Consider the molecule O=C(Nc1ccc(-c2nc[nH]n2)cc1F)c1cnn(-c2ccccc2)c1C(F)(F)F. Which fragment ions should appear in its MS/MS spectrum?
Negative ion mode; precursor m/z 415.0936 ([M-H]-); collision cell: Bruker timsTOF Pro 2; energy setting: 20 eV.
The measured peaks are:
- >30%: 415.0937 [C19H11F4N6O-]; 395.0878 [C19H10F3N6O-]; 211.0492 [C10H6F3N2-]; 203.0376 [C9H4FN4O-]
- <5%: 141.0455 [C9H5N2-]
Collision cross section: 196.0
